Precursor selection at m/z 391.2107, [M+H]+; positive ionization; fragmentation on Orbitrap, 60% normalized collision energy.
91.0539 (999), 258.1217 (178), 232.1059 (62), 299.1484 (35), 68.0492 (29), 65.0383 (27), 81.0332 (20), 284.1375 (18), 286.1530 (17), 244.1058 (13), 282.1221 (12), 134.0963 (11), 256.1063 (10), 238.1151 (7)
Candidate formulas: C21H25F3N4 (+0.7 ppm), C23H31FO2S (+1.4 ppm), C11H23F5N10 (+1.8 ppm), C17H33F3O4S (-4.5 ppm), C13H24F2N10O2 (-4.5 ppm); 37 CHNOPSFCl formulas within 5 ppm
Suggest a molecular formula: C21H25F3N4
Key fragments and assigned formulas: 299.1484 C14H18F3N4+; 258.1217 C12H15F3N3+; 232.1059 C10H13F3N3+; 91.0539 C7H7+
Do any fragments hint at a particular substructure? 91.0539 = benzyl/tropylium
Structure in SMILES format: FC(F)(F)c1nc(N2CCN(Cc3ccccc3)CC2)nc2c1CCCCC2
